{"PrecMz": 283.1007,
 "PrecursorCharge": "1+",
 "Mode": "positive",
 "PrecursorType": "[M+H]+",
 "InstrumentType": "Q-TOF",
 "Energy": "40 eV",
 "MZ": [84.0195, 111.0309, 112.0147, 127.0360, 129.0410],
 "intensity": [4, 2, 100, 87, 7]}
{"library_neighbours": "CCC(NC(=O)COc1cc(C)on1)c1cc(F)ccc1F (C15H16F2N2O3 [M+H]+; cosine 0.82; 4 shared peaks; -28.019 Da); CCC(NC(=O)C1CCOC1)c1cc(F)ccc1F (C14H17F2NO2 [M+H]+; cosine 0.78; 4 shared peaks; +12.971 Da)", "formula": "C12H12F2N4O2", "precursor_ion": "C12H13F2N4O2+", "fragments": "129.0410 C3H5N4O2+; 127.0360 C7H5F2+; 112.0147 C3H2N3O2+; 84.0195 C2H2N3O+", "smiles": "CC(Cc1c(F)cccc1F)NC(=O)c1nc(=O)[nH][nH]1"}
